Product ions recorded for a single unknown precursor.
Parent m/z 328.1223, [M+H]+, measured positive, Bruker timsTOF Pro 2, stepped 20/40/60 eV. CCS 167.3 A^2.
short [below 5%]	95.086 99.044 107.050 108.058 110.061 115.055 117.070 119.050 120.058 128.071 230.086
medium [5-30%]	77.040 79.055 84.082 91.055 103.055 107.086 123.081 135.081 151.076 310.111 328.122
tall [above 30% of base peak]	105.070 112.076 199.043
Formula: C15H21NO5S
Smiles: COc1cc(C)cc(C)c1S(=O)(=O)N(C)C1CC(C(=O)O)C1
